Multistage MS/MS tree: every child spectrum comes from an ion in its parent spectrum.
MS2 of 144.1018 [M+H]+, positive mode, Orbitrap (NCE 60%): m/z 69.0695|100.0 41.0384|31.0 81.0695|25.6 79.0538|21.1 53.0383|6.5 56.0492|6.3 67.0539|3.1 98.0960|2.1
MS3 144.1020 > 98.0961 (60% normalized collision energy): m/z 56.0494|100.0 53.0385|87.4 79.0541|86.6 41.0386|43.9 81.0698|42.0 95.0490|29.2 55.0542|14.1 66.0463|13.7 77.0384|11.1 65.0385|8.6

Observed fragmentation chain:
C7H14NO2+ -(CH2O2)-> C6H12N+
formula: C7H13NO2
smiles: NCC1(C(=O)O)CCCC1
